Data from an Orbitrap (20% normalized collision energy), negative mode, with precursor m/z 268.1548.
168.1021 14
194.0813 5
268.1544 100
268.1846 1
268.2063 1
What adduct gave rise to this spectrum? [M-H]-. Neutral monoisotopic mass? 269.1627. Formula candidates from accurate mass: C9H24ClN5O2 (+0.8 ppm), C8H24N5O3P (+1.5 ppm), C14H23NO4 (-2.3 ppm), C7H20FN7O3 (+3.4 ppm), C7H23N7O2S (-4.9 ppm); 7 CHNOPSFCl formulas within 5 ppm. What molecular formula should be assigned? C14H23NO4. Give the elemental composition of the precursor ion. C14H22NO4-. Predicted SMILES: O=C(O)C1CC2CCCCC2N1C(=O)OC(C)(C)C.
